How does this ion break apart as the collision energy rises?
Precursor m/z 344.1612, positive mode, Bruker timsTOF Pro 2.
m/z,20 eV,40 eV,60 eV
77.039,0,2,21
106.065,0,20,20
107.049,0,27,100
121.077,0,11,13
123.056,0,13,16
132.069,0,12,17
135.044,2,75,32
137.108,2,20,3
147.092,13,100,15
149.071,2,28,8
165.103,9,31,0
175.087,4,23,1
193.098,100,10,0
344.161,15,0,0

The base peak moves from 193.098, C10H13N2O2+, at the lowest energy to 107.049, C7H7O+, at the highest.
- Adduct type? [M+H]+
- Identify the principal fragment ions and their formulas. 193.098 C10H13N2O2+; 175.087 C10H11N2O+; 165.103 C9H13N2O+; 149.071 C8H9N2O+; 147.092 C9H11N2+; 137.108 C8H13N2+; 135.044 C8H7O2+; 132.069 C8H8N2+
- what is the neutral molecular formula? C18H21N3O4
- Enter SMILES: Cn1cc(C(=O)NCc2ccc(C(=O)O)cc2)c(C2CCOCC2)n1
- Compound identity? 4-({[1-methyl-3-(oxan-4-yl)-1H-pyrazol-4-yl]formamido}methyl)benzoic acid
